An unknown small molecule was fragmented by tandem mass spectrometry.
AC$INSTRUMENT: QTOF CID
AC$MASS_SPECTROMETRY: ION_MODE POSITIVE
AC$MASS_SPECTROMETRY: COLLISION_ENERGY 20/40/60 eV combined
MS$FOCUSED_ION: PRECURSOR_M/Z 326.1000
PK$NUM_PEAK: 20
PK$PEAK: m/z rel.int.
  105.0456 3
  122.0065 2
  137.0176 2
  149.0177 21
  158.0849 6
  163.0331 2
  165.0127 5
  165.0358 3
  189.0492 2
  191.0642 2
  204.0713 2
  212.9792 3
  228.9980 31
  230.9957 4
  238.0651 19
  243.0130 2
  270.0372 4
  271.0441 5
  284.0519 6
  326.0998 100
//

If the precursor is [M+H]+, then M = 326.1000 - 1.0073 = 325.0927 Da.
Entry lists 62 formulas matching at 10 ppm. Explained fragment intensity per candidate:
C14H19N3O2S2 +2.6 ppm, 97%
C13H24ClNO2S2 -3.0 ppm, 81%
C13H16ClN5O3 -4.4 ppm, 70%
C9H20ClN7S2 +5.3 ppm, 89%
C13H15N3O7 +5.3 ppm, 93%
Annotation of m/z 204.0713 as C11H12N2S+ requires C14H19N3O2S2; C13H15N3O7 cannot supply it.
Fragments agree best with C14H19N3O2S2, which has 7 rings plus double bonds and a +2.6 ppm error.
Explaining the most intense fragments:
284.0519 C11H14N3O2S2+, loss of propene (C3H6)
271.0441 C10H13N3O2S2+, loss of C4H7
238.0651 C10H12N3O2S+, loss of C4H8S
228.9980 C7H7N3O2S2+, loss of C7H13
158.0849 C10H10N2+, loss of C4H10NO2S2
Final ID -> C=C(C)CSc1nc2cc(S(N)(=O)=O)ccc2n1CCC | C14H19N3O2S2
